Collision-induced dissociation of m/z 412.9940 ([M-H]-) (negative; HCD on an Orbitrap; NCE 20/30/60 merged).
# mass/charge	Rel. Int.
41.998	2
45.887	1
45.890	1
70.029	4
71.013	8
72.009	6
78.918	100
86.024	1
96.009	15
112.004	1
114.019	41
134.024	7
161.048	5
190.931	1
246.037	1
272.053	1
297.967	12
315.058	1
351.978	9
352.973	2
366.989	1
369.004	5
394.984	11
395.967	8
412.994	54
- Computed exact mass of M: 414.0027
- Give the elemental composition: C16H13BrF2N2O4
- Which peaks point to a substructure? 78.918 = bromide
- Rings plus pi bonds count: 10
- Structure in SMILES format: NC(CC(=O)Nc1ccc(Oc2cc(F)c(F)cc2Br)cc1)C(=O)O
